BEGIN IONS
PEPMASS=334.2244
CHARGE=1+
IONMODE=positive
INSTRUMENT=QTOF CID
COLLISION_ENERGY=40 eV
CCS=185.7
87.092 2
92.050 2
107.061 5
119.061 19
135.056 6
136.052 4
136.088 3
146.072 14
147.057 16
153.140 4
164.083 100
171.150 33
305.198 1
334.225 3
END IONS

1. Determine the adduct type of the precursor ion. [M+H]+
2. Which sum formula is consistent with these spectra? C17H27N5O2
3. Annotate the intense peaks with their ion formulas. 171.150 C9H19N2O+; 164.083 C8H10N3O+; 119.061 C7H7N2+
4. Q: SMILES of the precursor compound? C1CNCC1c1[nH]ncc1C(=O)N1CCN(C2CCCC2O)CC1
